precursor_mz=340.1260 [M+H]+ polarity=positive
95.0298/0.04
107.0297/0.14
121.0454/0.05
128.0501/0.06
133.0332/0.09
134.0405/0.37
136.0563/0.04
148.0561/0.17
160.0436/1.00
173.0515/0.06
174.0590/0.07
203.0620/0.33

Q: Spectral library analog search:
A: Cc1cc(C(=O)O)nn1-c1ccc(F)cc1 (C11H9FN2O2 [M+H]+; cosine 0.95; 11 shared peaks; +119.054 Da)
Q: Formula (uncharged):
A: C19H15F2N3O
Q: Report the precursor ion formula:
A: C19H16F2N3O+
Q: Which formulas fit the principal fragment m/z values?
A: 203.0620 C11H8FN2O+; 160.0436 C9H5FN2+; 134.0405 C8H5FN+
Q: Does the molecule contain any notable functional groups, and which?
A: amide; benzene ring; pyrazole; aryl fluoride
Q: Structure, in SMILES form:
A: c1(F)ccc(-n2nc(C(=O)N3CCc4cc(F)ccc43)cc2C)cc1
Q: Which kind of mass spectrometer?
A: Bruker timsTOF Pro 2
Q: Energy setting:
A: 60 eV
Q: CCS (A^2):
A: 179.3
